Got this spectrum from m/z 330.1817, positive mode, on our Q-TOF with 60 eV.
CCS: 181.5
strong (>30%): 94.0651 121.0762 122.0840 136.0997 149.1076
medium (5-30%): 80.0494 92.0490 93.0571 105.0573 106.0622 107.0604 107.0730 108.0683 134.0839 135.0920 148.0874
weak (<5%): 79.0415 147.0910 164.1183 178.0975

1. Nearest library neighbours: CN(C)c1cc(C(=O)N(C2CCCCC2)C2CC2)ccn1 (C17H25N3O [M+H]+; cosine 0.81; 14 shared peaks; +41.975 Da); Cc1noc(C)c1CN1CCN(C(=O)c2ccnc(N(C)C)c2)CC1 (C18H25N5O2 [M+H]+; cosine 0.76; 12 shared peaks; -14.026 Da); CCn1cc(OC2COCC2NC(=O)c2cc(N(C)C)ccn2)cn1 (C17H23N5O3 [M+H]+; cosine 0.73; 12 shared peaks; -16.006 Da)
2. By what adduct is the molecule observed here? [M+H]+
3. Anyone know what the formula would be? C18H23N3O3
4. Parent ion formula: C18H24N3O3+
5. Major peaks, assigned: 149.1076 C9H13N2+; 136.0997 C8H12N2+; 122.0840 C7H10N2+; 121.0762 C7H9N2+; 94.0651 C6H8N+
6. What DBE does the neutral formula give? 9
7. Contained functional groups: amide; pyridine; morpholine; furan
8. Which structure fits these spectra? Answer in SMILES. CCc1ccc(C2COCCN2C(=O)c2ccnc(N(C)C)c2)o1
